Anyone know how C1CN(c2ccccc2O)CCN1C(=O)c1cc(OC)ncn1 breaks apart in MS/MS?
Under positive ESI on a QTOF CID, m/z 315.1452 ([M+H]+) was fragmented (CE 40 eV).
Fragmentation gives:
91.0549 8; 95.0248 9 <C4H3N2O+>; 109.0410 59 <C5H5N2O+>; 118.0658 7 <C8H8N+>; 120.0451 9 <C7H6NO+>; 135.0562 8; 136.0610 100; 137.0354 23 <C6H5N2O2+>; 139.0506 10 <C6H7N2O2+>; 145.0405 9 <C8H5N2O+>; 162.0658 13 <C8H8N3O+>; 165.0669 16 <C8H9N2O2+>; 176.0834 52 <C9H10N3O+>; 180.0775 100 <C8H10N3O2+>; 187.0510 54 <C10H7N2O2+>; 206.0931 96 <C10H12N3O2+>; 228.0777 77
